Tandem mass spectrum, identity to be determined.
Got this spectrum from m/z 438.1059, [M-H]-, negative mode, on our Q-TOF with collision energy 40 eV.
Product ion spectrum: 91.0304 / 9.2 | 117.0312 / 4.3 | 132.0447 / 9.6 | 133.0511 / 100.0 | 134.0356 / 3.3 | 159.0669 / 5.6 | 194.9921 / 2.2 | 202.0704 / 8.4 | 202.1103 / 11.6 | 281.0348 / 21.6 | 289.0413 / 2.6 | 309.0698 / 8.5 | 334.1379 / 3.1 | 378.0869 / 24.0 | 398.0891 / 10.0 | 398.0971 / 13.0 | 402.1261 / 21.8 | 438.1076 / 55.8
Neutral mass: 439.1135
What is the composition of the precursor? C18H16ClF3N7O-
Which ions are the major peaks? 402.1261 C18H15F3N7O-; 378.0869 C18H13ClN7O-; 202.1103 C10H12N5-; 133.0511 C6H5N4-; 91.0304 C5H3N2-
What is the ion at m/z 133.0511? C6H5N4-
What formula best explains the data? C18H17ClF3N7O
What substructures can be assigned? amide, aniline nitrogen, pyridine, pyrimidine, trifluoromethyl, aryl chloride
Q: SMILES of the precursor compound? Cc1ccnc2nc(C(=O)N3CCCN(c4ncc(C(F)(F)F)cc4Cl)CC3)nn12
